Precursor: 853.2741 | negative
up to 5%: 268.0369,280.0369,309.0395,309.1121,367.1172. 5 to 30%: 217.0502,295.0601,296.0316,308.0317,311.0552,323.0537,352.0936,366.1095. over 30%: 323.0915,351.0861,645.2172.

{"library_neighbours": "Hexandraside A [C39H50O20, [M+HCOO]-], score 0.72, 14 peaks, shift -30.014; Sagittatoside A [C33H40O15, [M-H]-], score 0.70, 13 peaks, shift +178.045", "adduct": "[M+HCOO]-", "neutral_mass": "808.2790", "formula": "C38H48O19", "class": "Flavonoid glycosides", "np_class": "Shikimates and Phenylpropanoids > Flavonoids", "smiles": "COc1ccc(-c2oc3c(CC=C(C)C)c(OC4OC(CO)C(O)C(O)C4O)cc(O)c3c(=O)c2OC2OC(C)C(O)C(O)C2OC2OCC(O)C(O)C2O)cc1", "name": "Epimedin B", "main_family": "Berberidaceae", "instrument": "Orbitrap ID-X", "collision_energy": "NCE 15/20/60 merged"}
